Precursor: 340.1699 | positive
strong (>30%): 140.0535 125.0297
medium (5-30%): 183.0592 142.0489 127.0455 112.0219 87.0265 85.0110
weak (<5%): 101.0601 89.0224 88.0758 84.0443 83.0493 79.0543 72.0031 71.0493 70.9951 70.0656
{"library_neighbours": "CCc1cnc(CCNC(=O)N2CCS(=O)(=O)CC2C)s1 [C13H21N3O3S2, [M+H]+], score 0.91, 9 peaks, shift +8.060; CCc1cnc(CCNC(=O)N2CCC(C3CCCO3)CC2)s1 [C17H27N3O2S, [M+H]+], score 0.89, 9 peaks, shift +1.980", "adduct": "[M+H]+", "neutral_mass": "339.1617", "formula": "C16H25N3O3S", "groups": "urea; morpholine; thiazole", "smiles": "CCc1cnc(CCNC(=O)N2CC(C)OC3(CCOC3)C2)s1", "instrument": "Bruker timsTOF Pro 2", "collision_energy": "60 eV", "ccs": "184.9"}
